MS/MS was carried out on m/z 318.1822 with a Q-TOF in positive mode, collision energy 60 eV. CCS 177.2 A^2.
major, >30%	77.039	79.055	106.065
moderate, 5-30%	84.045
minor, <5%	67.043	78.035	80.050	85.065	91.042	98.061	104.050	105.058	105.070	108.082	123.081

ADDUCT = [M+H]+
FORMULA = C17H23N3O3
SMILES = O=C1CCC(NC(=O)c2[nH]ccc2C2CC2)C(C2CCCO2)N1
